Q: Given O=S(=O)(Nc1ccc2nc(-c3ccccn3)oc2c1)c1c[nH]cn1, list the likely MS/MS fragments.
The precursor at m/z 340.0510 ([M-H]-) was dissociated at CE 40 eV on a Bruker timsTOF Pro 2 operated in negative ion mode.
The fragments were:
mz:82.018 ab:1000
mz:129.984 ab:627
mz:67.031 ab:257
mz:66.023 ab:251
mz:209.060 ab:186
mz:235.061 ab:130
mz:131.025 ab:87
mz:276.088 ab:49
mz:208.053 ab:39
mz:65.015 ab:23
Ion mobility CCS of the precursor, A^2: 181.0
